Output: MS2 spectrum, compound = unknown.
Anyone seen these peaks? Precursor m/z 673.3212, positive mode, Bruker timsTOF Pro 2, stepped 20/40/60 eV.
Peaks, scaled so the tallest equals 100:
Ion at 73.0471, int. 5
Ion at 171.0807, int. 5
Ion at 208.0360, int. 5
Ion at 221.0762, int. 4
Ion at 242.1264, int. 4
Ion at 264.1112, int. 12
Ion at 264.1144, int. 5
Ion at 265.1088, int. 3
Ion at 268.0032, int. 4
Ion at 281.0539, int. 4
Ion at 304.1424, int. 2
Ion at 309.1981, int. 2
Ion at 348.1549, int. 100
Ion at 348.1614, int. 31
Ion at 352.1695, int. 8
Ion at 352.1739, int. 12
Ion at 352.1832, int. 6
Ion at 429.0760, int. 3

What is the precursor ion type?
[2M+Na]+
Which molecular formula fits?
C16H19N7O
2D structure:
c1cccc(CCn2ccc(C(=O)NC(C)c3nnnn3C)n2)c1
What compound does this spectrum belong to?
N-[1-(1-methyl-1H-1,2,3,4-tetrazol-5-yl)ethyl]-1-(2-phenylethyl)-1H-pyrazole-3-carboxamide
